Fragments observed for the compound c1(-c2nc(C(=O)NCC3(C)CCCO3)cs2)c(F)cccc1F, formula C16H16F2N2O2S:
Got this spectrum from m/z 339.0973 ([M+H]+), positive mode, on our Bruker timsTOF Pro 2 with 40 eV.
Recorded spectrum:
223.998 100
196.004 8
99.081 6
242.010 6
152.031 4
241.025 3
81.070 2
CCS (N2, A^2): 175.3
